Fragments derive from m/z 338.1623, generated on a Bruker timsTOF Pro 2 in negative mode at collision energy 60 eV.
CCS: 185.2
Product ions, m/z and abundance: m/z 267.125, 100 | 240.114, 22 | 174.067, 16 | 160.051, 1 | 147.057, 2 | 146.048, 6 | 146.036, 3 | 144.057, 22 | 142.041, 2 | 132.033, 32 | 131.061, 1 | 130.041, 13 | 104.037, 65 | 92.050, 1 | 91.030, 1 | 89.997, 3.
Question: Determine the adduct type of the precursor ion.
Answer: [M-H]-
Question: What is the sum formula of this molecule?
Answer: C18H21N5O2
Question: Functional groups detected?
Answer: amide; nitrile; pyrrolidine
Question: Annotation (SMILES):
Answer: CCc1nnc(C23CCCC2CN(C(=O)c2cc(C#N)[nH]c2C)C3)o1
